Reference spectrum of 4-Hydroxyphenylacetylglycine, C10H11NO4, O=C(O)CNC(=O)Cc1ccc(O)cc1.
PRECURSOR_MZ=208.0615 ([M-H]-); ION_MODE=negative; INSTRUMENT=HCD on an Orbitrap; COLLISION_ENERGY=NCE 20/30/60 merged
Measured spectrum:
+++, > 30 %: 74.0241 [C2H4NO2-]. ++, 5–30 %: 133.0288 [C8H5O2-] 208.0605 [C10H10NO4-]. +, ≤ 5 %: 123.0444.
